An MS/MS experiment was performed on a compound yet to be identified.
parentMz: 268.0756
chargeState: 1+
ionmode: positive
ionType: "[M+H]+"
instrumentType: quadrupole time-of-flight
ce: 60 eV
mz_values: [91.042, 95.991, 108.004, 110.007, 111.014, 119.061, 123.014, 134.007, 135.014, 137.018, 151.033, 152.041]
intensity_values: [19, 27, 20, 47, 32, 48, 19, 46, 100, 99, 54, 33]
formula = C11H13N3O3S
smiles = COC(=O)CNC(=O)c1cc2c(C)nn(C)c2s1
